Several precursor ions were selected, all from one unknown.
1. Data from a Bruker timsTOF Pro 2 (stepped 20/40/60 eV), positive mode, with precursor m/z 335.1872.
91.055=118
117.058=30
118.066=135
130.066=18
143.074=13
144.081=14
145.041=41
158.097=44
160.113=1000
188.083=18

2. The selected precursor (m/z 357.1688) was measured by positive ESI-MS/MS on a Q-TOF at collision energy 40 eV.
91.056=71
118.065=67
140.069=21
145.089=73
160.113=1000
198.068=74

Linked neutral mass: 334.1799 from 335.1872 as [M+H]+, 334.1796 from 357.1688 as [M+Na]+
Best-fit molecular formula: C20H22N4O
Base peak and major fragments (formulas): from the [M+Na]+ precursor, 160.113 C11H14N+; 145.089 C10H11N+; 118.065 C8H8N+; 91.056 C7H7+
SMILES: c1ccc(N2CCCC2)c(CN(C)C(=O)c2cn3ccccc3n2)c1
